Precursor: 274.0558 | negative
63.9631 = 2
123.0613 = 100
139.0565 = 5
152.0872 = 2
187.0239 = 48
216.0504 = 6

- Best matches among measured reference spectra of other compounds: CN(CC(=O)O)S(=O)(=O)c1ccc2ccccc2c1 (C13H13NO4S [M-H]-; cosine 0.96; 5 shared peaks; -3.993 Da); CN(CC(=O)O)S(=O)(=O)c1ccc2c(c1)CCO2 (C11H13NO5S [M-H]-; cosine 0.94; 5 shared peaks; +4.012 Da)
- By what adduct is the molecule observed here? [M-H]-
- Which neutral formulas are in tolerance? C11H14FNO4S (+1.2 ppm), C8H15F2NO5S (-3.0 ppm), C8H16Cl2FN3O2 (+9.9 ppm); 34 CHNOPSFCl formulas within 10 ppm
- Formula: C11H14FNO4S
- What's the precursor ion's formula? C11H13FNO4S-
- Which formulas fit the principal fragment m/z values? 216.0504 C9H11FNO2S-; 187.0239 C8H8FO2S-; 123.0613 C8H8F-
- Best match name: 2-(N-methyl-4-fluoro-3,5-dimethylbenzenesulfonamido)acetic acid
- Resolved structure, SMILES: Cc1cc(S(=O)(=O)N(C)CC(=O)O)cc(C)c1F
- Which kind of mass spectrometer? Bruker timsTOF Pro 2
- CE: 40 eV
- CCS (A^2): 160.4
